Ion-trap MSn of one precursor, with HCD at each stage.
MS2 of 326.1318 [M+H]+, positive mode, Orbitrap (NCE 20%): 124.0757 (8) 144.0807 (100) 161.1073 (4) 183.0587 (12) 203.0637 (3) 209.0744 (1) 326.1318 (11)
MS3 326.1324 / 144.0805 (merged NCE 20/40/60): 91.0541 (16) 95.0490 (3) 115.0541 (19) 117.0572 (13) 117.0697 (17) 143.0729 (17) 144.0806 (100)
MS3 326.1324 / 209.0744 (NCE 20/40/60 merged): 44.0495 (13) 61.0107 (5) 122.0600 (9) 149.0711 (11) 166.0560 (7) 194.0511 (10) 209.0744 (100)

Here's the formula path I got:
C18H20N3OS+, minus C8H10N2OS gives C10H10N+
C18H20N3OS+, minus C8H7N gives C10H13N2OS+
1. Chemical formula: C18H19N3OS
2. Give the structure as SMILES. COc1ccc(NC(=S)NCCc2c[nH]c3ccccc23)cc1
